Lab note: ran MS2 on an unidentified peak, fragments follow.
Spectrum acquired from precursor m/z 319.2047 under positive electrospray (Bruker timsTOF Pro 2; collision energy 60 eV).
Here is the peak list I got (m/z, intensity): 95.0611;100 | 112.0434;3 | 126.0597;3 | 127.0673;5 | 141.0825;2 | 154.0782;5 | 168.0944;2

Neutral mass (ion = [M+H]+): 319.2047 - 1.0073 = 318.1974 Da.
Mass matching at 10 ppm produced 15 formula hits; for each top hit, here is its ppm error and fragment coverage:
C13H24F2N6O -1.7 ppm, 100%
C16H23FN6 +1.9 ppm, 100%
C15H28ClFN4 -3.9 ppm, 94%
C15H27FN2O4 +6.1 ppm, 94%
C13H27FN6S -8.7 ppm, 100%
Candidate C16H23FN6 preferred (+1.9 ppm, RDBE 8); candidates such as C13H24F2N6O achieve the same coverage only with more heteroatom kinds.
Which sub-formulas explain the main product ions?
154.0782 C7H9FN3+, loss of C9H15N3
127.0673 C6H8FN2+, loss of C10H16N4
112.0434 C5H5FN2+, loss of C11H19N4
95.0611 C5H7N2+, loss of C11H17FN4
Substructure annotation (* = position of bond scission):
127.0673 *c1ncnc(CC)c1F
112.0434 *Cc1ncnc(*)c1F
95.0611 *Cc1cnn(C)c1
What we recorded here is 1-(6-ethyl-5-fluoropyrimidin-4-yl)-4-[(1-methyl-1H-pyrazol-4-yl)methyl]-1,4-diazepane, with formula C16H23FN6 and SMILES CCc1ncnc(N2CCCN(Cc3cnn(C)c3)CC2)c1F.
